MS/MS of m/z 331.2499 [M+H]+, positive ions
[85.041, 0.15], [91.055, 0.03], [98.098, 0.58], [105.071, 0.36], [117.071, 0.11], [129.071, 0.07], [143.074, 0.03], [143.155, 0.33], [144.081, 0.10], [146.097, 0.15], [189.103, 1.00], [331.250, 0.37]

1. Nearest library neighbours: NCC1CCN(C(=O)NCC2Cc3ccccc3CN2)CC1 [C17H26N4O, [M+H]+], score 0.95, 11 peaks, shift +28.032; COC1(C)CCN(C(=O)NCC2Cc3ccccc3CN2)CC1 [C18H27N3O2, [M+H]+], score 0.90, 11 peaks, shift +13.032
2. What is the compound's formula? C19H30N4O
3. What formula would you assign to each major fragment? 189.103 C11H13N2O+; 143.155 C8H19N2+; 105.071 C8H9+; 98.098 C6H12N+; 85.041 C3H5N2O+
4. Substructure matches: secondary amine, tertiary amine, urea, benzene ring, piperidine
5. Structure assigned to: 4-[(dimethylamino)methyl]-N-[(1,2,3,4-tetrahydroisoquinolin-3-yl)methyl]piperidine-1-carboxamide
6. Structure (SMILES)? CN(C)CC1CCN(C(=O)NCC2Cc3ccccc3CN2)CC1
7. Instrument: Bruker timsTOF Pro 2
8. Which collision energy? 20/40/60 eV combined
9. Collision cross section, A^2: 190.3
